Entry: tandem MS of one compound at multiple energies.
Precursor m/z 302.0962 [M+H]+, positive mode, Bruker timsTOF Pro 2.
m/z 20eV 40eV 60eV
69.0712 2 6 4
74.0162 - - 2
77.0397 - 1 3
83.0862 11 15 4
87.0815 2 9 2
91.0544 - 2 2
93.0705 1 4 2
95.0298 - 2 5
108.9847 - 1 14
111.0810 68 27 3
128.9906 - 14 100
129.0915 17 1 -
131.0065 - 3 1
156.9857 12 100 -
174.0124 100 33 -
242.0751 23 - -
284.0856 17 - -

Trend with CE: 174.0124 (C7H6ClFNO+) dominant early, 128.9906 (C6H3ClF+) dominant late.
Assign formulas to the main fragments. 284.0856 C14H16ClFNO2+, 242.0751 C12H14ClFNO+, 174.0124 C7H6ClFNO+, 156.9857 C7H3ClFO+, 129.0915 C7H13O2+, 128.9906 C6H3ClF+, 111.0810 C7H11O+, 83.0862 C6H11+. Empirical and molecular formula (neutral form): C14H17ClFNO3. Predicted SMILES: CC(C)C(C)(CC(=O)O)NC(=O)c1ccc(Cl)c(F)c1.
